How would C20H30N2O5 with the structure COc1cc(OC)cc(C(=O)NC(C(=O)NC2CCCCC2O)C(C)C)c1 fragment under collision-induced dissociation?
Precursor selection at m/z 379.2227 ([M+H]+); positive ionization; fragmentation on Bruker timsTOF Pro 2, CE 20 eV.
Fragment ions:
- major (> 30 %): 116.107 [C6H14NO+], 236.129 [C13H18NO3+], 264.123 [C14H18NO4+]
- moderate (5–30 %): 98.097 [C6H12N+], 165.055 [C9H9O3+]
- minor (≤ 5 %): 81.070 [C6H9+], 193.122
